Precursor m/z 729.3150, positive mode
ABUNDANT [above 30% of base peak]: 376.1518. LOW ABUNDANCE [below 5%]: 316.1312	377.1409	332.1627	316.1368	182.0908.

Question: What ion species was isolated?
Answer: [2M+Na]+
Question: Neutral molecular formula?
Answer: C21H23NO4
Question: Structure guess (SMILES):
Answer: COC(C(=O)N1CCC(C(=O)O)(c2ccccc2)CC1)c1ccccc1
Question: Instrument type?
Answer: Bruker timsTOF Pro 2
Question: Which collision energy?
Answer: 60 eV
Question: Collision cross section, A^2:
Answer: 274.9
